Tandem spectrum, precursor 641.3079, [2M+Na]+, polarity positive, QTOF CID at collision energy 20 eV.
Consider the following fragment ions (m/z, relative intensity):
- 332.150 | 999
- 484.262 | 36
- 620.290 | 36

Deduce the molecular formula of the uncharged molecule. C17H19N5O.
